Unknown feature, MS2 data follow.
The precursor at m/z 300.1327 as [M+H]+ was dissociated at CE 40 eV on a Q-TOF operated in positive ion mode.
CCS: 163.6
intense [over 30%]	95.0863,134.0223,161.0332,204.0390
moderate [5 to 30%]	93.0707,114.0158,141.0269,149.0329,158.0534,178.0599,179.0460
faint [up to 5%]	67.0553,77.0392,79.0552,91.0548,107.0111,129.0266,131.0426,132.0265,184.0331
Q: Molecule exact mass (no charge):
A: 299.1245
Q: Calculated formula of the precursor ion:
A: C14H17F3N3O+
Q: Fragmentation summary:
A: 204.0390 C7H5F3N3O+; 161.0332 C6H4F3N2+; 95.0863 C7H11+
Q: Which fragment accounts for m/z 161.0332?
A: C6H4F3N2+
Q: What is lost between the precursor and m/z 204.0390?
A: C7H12
Q: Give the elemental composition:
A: C14H16F3N3O
Q: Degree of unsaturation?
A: 7
Q: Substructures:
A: amide, pyrimidine, trifluoromethyl
Q: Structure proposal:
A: N(Cc1nccc(C(F)(F)F)n1)C(=O)C(C1CC1)C1CC1
